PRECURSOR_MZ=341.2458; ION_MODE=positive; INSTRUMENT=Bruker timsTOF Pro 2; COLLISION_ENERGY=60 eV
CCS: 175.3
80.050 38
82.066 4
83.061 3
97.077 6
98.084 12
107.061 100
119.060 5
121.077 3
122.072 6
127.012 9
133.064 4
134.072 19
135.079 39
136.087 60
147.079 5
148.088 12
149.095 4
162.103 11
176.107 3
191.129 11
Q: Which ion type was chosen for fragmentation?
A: [M+H]+
Q: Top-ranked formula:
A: C19H28N6
Q: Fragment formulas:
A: 136.087 C7H10N3+, 135.079 C7H9N3+, 134.072 C7H8N3+, 107.061 C6H7N2+, 80.050 C5H6N+
Q: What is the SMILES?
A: CC(C)C(NCc1cnc(N2CCN(C)CC2)nc1)c1ccncc1
